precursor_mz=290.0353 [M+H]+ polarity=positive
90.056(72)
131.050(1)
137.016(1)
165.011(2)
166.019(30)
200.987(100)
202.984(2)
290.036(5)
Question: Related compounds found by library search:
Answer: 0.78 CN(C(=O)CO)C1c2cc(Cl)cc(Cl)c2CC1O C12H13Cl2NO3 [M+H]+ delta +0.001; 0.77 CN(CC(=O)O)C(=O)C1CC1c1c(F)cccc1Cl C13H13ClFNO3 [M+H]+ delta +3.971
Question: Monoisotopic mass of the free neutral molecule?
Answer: 289.0272
Question: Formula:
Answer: C12H13Cl2NO3
Question: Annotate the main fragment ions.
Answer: 200.987 C9H7Cl2O+; 90.056 C3H8NO2+
Question: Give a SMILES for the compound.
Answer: CN(CC(=O)O)C1c2cc(Cl)cc(Cl)c2CC1O
Question: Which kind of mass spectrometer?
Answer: Bruker timsTOF Pro 2
Question: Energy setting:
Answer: 20 eV
Question: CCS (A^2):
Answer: 163.4
